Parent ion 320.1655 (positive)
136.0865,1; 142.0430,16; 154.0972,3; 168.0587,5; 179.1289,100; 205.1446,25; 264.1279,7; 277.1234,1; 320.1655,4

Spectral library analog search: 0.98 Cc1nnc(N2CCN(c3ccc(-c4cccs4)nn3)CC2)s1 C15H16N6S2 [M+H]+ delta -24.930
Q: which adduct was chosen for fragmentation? [M+H]+
Monoisotopic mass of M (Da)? 319.1579
Which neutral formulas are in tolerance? C15H27Cl2N3 (+0.1 ppm), C14H21N7S (+1.0 ppm), C10H24ClF2N5O2 (-1.4 ppm), C12H23FN5O2P (+2.8 ppm); 16 CHNOPSFCl formulas within 5 ppm
Q: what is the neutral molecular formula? C14H21N7S
Fragment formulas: 205.1446 C11H17N4+, 179.1289 C9H15N4+, 142.0430 C5H8N3S+
Sum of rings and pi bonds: 8
Can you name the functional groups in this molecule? piperazine, pyrimidine
Identify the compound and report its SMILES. N1(c2nc(C)cc(N(C)C)n2)CCN(c2nnc(C)s2)CC1
Instrument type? Orbitrap ID-X
Energy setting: NCE 45
